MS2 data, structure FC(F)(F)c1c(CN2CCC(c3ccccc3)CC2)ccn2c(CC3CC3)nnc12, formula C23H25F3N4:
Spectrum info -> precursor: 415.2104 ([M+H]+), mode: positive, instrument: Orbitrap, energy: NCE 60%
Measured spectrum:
30-100%	185.0951,213.0513,226.0592,239.0670,253.0827,254.0905
5-30%	56.0495,70.0651,78.0338,119.0856,146.0213,157.0888,160.0371,184.0873,185.0452,214.0587,219.0609,227.0671,234.0841,242.0906
